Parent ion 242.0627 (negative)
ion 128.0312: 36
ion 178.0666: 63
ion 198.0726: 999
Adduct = [M-H]-
Candidate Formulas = C6H12ClF2N5O (+0.5 ppm), C9H13F4NS (-2.1 ppm), C7H18NO4PS (+2.3 ppm), C11H11F2NO3 (-3.0 ppm), C6H14FN3O4S (+4.4 ppm); 11 CHNOPSFCl formulas within 5 ppm
Formula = C11H11F2NO3
Fragments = 198.0726 C10H10F2NO-, 178.0666 C10H9FNO-, 128.0312 C6H4F2N-
Groups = carboxylic acid, amide, benzene ring, aryl fluoride
Smiles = C(=O)(Nc1cc(C(=O)O)c(F)cc1F)C(C)C
Instrument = Orbitrap ID-X
Collision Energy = 15% (normalized)
